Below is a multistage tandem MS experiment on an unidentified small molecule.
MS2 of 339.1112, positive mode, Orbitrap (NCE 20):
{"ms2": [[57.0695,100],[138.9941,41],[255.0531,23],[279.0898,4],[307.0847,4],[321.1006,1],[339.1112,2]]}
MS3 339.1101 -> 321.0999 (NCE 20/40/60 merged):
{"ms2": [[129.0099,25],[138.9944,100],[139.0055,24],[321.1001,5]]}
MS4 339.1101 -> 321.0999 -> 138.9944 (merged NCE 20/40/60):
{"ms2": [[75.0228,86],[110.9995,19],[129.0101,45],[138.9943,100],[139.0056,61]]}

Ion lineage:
C16H20ClN2O4+ -(H2O)-> C16H18ClN2O3+ -(C9H14N2O2)-> C7H4ClO+
{"adduct": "[M+H]+", "formula": "C16H19ClN2O4", "smiles": "COC(=O)C1=NN(C(=O)c2cccc(Cl)c2)C(O)(C(C)(C)C)C1"}
